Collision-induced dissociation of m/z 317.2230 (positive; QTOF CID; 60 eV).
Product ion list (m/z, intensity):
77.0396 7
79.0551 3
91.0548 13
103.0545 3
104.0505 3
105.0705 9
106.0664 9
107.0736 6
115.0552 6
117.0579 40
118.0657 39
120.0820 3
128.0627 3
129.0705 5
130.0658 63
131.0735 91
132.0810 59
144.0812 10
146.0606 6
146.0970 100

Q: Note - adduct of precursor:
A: [M+H]+
Q: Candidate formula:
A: C19H28N2O2
Q: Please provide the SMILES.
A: CN1CCC(C(=O)N2CCC(O)CC(C)(C)C2)c2ccccc21
Q: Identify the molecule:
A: 6,6-dimethyl-1-(1-methyl-1,2,3,4-tetrahydroquinoline-4-carbonyl)azepan-4-ol
